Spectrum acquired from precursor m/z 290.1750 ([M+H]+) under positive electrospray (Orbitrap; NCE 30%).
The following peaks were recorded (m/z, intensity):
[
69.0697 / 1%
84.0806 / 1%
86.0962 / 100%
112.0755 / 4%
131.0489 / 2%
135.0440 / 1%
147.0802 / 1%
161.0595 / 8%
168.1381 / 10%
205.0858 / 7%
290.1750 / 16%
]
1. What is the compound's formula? C17H23NO3
2. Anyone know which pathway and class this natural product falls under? Alkaloids; Lysine alkaloids
3. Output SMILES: O=C(CCCCc1ccc2c(c1)OCO2)N1CCCCC1
4. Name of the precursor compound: Tetrahydropiperine
5. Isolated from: Piper tuberculatum, Piper swartzianum, Piper longum
